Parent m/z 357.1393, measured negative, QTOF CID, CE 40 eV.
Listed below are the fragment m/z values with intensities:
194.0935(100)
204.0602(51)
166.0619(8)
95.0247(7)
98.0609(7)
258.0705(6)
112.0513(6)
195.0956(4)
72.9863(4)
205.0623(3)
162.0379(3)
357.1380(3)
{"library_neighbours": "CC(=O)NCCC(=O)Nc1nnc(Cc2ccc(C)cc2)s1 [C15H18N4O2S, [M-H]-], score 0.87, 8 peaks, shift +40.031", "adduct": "[M-H]-", "formula": "C18H22N4O2S", "name": "3-(cyclobutylformamido)-N-{5-[(4-methylphenyl)methyl]-1,3,4-thiadiazol-2-yl}propanamide", "smiles": "Cc1ccc(Cc2nnc(NC(=O)CCNC(=O)C3CCC3)s2)cc1"}
